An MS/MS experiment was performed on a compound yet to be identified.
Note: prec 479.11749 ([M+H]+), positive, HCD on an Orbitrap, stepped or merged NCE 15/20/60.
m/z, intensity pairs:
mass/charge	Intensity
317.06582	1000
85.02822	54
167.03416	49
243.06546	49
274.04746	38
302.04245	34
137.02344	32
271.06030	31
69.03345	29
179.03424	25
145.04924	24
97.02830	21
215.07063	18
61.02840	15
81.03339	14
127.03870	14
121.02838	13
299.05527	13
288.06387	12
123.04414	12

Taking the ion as [M+H]+, the neutral mass is 479.11749 - 1.0073 = 478.1102 Da.
Mass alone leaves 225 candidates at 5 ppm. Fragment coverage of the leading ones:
C21H17F3N4O6 +0.4 ppm, 98%
C19H14N10O6 +0.9 ppm, 98%
C23H23FO8S +0.9 ppm, 98%
C22H22O12 -1.9 ppm, 98%
Result: C22H22O12 (-1.9 ppm, RDBE 12). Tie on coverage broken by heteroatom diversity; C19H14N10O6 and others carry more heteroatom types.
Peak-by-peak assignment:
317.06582 C16H13O7+, loss of an anhydrohexose (C6H10O5)
302.04245 C15H10O7+, loss of C7H13O5
274.04746 C14H10O6+, loss of C8H13O6
271.06030 C15H11O5+, loss of C7H12O7
243.06546 C14H11O4+, loss of C8H12O8
85.02822 C4H5O2+, loss of C18H18O10
Classify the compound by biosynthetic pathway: Shikimates and Phenylpropanoids / Flavonoids / Flavonols
Documented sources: Oxytropis strobilacea, Oxytropis racemosa
Spectrum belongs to Rhamnetin 3-O- (C22H22O12); structure given as COc1cc(O)c2c(=O)c(OC3OC(CO)C(O)C(O)C3O)c(-c3ccc(O)c(O)c3)oc2c1.
